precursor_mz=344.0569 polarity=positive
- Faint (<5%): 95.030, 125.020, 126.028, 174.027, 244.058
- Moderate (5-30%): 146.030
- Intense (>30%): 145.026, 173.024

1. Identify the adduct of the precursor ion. [M+H]+
2. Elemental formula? C15H12F3NO3S
3. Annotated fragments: 145.026 C7H4F3+, 126.028 C7H4F2+
4. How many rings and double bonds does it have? 9
5. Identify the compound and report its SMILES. CS(=O)(=O)c1ccc(NC(=O)c2cccc(C(F)(F)F)c2)cc1
6. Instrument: Bruker timsTOF Pro 2
7. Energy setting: 60 eV
8. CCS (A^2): 184.1
